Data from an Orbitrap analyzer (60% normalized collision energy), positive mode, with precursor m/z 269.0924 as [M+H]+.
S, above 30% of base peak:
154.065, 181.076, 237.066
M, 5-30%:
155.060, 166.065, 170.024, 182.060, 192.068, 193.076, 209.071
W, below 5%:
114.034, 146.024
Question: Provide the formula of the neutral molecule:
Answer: C15H12N2O3
Question: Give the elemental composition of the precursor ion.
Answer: C15H13N2O3+
Question: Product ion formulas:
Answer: 237.066 C14H9N2O2+, 209.071 C13H9N2O+, 193.076 C13H9N2+, 192.068 C13H8N2+, 181.076 C12H9N2+, 170.024 C10H4NO2+, 114.034 C8H4N+
Question: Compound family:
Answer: Isoquinolones and derivatives
Question: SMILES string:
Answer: c1(C(=O)OC)[nH]c(=O)c2ccccc2c1-c1ccc[nH]1
